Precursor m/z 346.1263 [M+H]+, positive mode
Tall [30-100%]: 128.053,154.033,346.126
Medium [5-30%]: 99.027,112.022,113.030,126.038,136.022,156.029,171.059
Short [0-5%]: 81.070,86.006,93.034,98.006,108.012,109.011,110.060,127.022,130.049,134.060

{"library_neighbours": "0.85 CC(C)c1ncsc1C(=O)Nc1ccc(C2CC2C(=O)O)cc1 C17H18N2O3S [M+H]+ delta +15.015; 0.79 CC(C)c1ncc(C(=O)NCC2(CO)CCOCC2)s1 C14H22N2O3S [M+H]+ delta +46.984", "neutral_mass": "345.1181", "candidate_formulas": "C11H24FN3O4S2 (-0.6 ppm), C14H23N3O3S2 (+2.7 ppm), C11H25Cl2N5OS (+9.7 ppm); 69 CHNOPSFCl formulas within 10 ppm", "formula": "C14H23N3O3S2", "fragments": "154.033 C7H8NOS+, 128.053 C6H10NS+, 113.030 C5H7NS+", "smiles": "C(=O)(NC1CCCC1CNS(C)(=O)=O)c1scnc1C(C)C", "instrument": "Bruker timsTOF Pro 2", "collision_energy": "20/40/60 eV combined", "ccs": "176.3"}
